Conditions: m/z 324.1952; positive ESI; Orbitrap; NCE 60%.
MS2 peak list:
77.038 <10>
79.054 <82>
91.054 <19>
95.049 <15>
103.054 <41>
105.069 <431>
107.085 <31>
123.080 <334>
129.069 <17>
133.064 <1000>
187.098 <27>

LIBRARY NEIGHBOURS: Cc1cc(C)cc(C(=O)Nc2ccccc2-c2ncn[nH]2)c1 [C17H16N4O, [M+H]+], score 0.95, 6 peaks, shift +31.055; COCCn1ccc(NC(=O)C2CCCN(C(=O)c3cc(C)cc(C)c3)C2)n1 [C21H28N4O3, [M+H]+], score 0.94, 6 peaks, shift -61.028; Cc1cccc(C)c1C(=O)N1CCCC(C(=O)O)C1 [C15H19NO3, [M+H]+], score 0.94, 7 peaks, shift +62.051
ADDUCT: [M+H]+
FORMULA: C21H25NO2
FRAGMENTS: 133.064 C9H9O+; 107.085 C8H11+; 105.069 C8H9+; 103.054 C8H7+; 79.054 C6H7+
GROUPS: amide; benzene ring
SMILES: O1CCC(CNC(=O)c2cc(C)cc(C)c2)(c2ccccc2)CC1
NAME: 3,5-dimethyl-N-[(4-phenyloxan-4-yl)methyl]benzamide
